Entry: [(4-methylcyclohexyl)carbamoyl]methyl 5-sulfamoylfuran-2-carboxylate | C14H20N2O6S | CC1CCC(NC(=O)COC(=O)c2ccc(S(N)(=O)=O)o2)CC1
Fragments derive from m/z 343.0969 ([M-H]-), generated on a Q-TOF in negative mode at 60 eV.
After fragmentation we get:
61.971 82 NOS-
63.962 112 O2S-
64.971 44 HO2S-
77.966 999 NO2S-
78.973 338 HNO2S-
79.958 251 O3S-
79.981 567 H2NO2S-
82.030 56 C4H4NO-
83.014 25 C4H3O2-
98.024 87 C4H4NO2-
103.981 49
110.098 52 C7H12N-
111.009 134 C5H3O3-
117.997 294 C3H4NO2S-
140.109 80 C8H14NO-
145.991 62 C4H4NO3S-
168.104 40 C9H14NO2-
170.119 88 C9H16NO2-
Collision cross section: 178.0
